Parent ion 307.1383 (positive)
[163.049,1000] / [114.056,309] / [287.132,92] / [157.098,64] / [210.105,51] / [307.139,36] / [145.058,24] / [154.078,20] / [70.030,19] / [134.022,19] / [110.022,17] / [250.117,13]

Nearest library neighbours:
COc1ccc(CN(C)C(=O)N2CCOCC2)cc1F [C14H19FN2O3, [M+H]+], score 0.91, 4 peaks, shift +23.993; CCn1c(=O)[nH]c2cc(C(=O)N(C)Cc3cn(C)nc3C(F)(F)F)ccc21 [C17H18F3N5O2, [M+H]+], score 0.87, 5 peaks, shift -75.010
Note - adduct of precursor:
[M+H]+
What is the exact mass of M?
306.1304
Best-fit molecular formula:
C12H17F3N4O2
Neutral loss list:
FH (hydrogen fluoride) to 287.132
Which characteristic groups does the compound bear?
urea; morpholine; pyrazole; trifluoromethyl
Output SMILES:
CN(Cc1cn(C)nc1C(F)(F)F)C(=O)N1CCOCC1
Instrument:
Bruker timsTOF Pro 2
CE:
20/40/60 eV combined
CCS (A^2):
161.5
